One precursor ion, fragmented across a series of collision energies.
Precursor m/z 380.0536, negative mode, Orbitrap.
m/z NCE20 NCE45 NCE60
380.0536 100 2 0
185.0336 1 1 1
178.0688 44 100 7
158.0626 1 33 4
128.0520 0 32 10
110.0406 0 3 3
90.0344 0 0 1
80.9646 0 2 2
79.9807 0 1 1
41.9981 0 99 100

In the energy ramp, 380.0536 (C15H17ClF2NO4S-) starts as the base peak and 41.9981 (CNO-) ends as it.
Adduct: [M-H]-
Fragments: 178.0688 C7H10F2NO2-; 158.0626 C7H9FNO2-; 128.0520 C6H7FNO-; 41.9981 CNO-
Formula: C15H18ClF2NO4S
Smiles: O=C(NS(=O)(=O)CCc1cccc(Cl)c1)C(F)(F)C1CCOCC1
